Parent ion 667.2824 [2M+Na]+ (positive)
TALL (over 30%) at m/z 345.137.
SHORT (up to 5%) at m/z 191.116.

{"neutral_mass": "322.1463", "formula": "C15H22N4O2S", "precursor_ion": "C30H44N8NaO4S2+", "smiles": "N(Cc1scnc1C)C(=O)N1CCCN(C(=O)C2CC2)CC1", "instrument": "Bruker timsTOF Pro 2", "collision_energy": "60 eV", "ccs": "244.6"}
